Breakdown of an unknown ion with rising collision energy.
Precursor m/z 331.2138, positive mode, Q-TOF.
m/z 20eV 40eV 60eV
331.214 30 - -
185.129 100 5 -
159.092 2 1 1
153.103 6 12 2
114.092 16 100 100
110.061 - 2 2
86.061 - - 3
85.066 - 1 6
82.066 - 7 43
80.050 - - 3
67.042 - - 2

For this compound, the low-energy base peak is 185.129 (C9H17N2O2+) and the high-energy base peak is 114.092 (C6H12NO+).
{"adduct": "[M+H]+", "fragments": "185.129 C9H17N2O2+, 153.103 C8H13N2O+, 114.092 C6H12NO+, 82.066 C5H8N+", "formula": "C18H26N4O2", "smiles": "CNC(=O)C1(COC)CCCN1CCc1nc2ccccc2n1C"}
